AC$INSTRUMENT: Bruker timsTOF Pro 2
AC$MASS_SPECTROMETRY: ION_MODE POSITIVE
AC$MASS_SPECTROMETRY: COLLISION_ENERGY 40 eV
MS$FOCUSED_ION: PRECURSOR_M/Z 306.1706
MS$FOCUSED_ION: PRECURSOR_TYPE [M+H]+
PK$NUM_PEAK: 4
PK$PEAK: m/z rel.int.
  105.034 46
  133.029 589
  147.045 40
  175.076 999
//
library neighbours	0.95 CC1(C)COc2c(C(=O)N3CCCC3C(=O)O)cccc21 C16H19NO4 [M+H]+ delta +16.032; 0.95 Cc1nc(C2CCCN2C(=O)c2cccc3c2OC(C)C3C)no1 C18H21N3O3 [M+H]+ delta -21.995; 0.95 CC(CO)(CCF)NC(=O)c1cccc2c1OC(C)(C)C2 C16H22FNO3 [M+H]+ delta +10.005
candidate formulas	C17H23NO4 (+2.0 ppm), C15H28FNS2 (-4.6 ppm), C12H23F4NO3 (+6.3 ppm), C12H21F2N5O2 (-9.9 ppm); 18 CHNOPSFCl formulas within 10 ppm
formula	C17H23NO4
fragments	175.076 C11H11O2+; 133.029 C8H5O2+; 105.034 C7H5O+
diagnostic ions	105.034 = benzoyl
groups	carboxylic acid; amide; benzene ring
smiles	CC(C)N(CCC(=O)O)C(=O)c1cccc2c1OC(C)(C)C2
